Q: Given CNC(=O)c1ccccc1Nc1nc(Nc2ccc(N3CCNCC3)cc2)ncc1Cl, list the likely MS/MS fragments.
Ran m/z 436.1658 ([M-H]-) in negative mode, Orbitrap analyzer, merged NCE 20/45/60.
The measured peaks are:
100.9911: 5
131.0489: 14
156.0568: 3
157.0646: 21
201.1142: 53
259.0383: 2
317.1274: 9
379.1424: 2
400.1872: 2
405.1218: 8
436.1640: 100
